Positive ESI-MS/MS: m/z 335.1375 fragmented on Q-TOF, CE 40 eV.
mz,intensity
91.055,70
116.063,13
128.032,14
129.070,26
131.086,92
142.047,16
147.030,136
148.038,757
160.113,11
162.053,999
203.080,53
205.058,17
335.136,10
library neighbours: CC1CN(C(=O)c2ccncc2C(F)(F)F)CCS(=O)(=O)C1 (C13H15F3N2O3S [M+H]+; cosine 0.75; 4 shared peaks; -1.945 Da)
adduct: [M+H]+
formula: C18H17F3N2O
precursor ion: C18H18F3N2O+
fragments: 203.080 C9H10F3N2+, 148.038 C6H5F3N+, 147.030 C6H4F3N+
smiles: CN(C(=O)c1ccncc1C(F)(F)F)C1CC(c2ccccc2)C1
